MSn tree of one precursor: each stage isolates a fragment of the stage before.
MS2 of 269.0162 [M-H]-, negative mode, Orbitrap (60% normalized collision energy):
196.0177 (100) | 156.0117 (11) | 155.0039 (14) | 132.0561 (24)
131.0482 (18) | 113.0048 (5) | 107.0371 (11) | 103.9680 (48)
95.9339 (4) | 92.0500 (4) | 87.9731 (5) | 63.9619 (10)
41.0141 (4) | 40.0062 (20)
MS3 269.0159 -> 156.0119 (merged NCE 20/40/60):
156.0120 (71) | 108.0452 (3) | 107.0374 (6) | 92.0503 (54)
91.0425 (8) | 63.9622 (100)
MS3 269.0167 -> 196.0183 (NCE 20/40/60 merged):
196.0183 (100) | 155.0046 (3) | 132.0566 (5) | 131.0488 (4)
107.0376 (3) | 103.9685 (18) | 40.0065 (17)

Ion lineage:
C9H9N4O2S2- -(C3H3N3S)-> C6H6NO2S-
Determine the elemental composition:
C9H10N4O2S2
Classification:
Benzene and substituted derivatives / Benzenesulfonamides
Structure, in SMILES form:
Cc1nnc(NS(=O)(=O)c2ccc(N)cc2)s1
Give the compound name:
sulfamethizole
